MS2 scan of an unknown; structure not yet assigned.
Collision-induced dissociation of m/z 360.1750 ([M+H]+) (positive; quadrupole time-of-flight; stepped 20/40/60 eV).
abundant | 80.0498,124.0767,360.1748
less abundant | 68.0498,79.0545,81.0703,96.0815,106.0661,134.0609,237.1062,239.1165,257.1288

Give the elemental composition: C19H25N3O2S
Top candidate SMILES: Cc1c(NC(=O)C2CC3CCC2N3)cccc1C(=O)N1CCSCC1
